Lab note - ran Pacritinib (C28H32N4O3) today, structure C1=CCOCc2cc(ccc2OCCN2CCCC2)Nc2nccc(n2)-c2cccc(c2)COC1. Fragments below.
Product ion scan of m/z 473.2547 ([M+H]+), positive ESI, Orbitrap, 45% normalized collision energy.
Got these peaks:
69.057 / 0.18 <C4H7N+>
70.065 / 0.07 <C4H8N+>
82.065 / 0.28 <C5H8N+>
84.080 / 0.32 <C5H10N+>
96.080 / 0.77 <C6H10N+>
97.088 / 1.00 <C6H11N+>
98.096 / 0.30 <C6H12N+>
316.145 / 0.19
